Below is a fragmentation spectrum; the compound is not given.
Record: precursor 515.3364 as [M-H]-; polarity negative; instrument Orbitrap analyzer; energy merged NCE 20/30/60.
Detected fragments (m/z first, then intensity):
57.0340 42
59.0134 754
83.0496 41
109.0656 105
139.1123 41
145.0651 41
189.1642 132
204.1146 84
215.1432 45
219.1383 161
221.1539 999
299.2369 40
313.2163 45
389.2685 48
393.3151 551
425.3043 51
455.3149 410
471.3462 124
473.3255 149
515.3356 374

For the [M-H]- case the neutral comes to 515.3364 + 1.0073 = 516.3437 Da.
Formula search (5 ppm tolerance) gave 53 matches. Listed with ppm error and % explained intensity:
C32H49FO2S -0.1 ppm, 97%
C25H49N4O5P -0.7 ppm, 99%
C31H48O6 -2.7 ppm, 100%
Best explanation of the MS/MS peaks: C31H48O6 (-2.7 ppm, RDBE 8).
Going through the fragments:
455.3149 C29H43O4-, loss of acetic acid (C2H4O2)
393.3151 C28H41O-, loss of C3H6O5
221.1539 C14H21O2-, loss of C17H26O4
219.1383 C14H19O2-, loss of C17H28O4
59.0134 C2H3O2-, loss of C29H44O4; acetate or sugar cross-ring ion
Which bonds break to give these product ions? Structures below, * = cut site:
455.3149 *C1CC2(C)C(CC(O)C3C4(C)CCC(O)C(C)C4CCC32C)C1=C(CCC=C(C)C)C(=O)O
221.1539 *C(O)C1C(*)(C)CCC2C(C)C(O)CCC21C
59.0134 *OC(C)=O
Solution: fusidic acid (C31H48O6), SMILES CC(=O)OC1CC2(C)C(CC(O)C3C4(C)CCC(O)C(C)C4CCC32C)C1=C(CCC=C(C)C)C(=O)O.
Based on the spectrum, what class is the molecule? Steroids and steroid derivatives / Steroid esters
Natural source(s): Escherichia coli
